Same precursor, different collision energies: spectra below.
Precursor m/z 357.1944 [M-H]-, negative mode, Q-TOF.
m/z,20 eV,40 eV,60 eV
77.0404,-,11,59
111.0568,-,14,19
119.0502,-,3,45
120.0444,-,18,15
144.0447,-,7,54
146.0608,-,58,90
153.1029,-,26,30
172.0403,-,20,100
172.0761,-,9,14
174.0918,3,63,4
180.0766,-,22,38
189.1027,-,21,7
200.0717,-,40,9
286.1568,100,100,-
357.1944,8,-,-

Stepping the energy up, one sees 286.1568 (C16H20N3O2-) lose its lead to 172.0403 (C10H6NO2-).
fragments: 286.1568 C16H20N3O2-; 200.0717 C12H10NO2-; 189.1027 C11H13N2O-; 180.0766 C8H10N3O2-; 174.0918 C11H12NO-; 172.0761 C11H10NO-; 172.0403 C10H6NO2-; 153.1029 C8H13N2O-
formula: C19H26N4O3
smiles: C(=O)(c1ccccc1)N1CCCC1C(=O)NC1CCN(C(=O)NCC)C1
